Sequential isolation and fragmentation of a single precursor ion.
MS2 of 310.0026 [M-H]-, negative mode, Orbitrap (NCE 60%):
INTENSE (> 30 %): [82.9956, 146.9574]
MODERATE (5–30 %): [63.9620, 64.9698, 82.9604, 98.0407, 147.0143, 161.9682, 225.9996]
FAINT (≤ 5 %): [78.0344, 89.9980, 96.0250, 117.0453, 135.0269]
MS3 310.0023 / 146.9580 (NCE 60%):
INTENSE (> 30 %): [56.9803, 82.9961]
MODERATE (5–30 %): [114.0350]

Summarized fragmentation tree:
C10H10F2NO4S2-, minus C6H7F2NO2 gives C4H3O2S2-
Formula	C10H11F2NO4S2
Smiles	O=S(=O)(c1ccsc1)N1CCC(F)(F)C(C(=O)O)C1
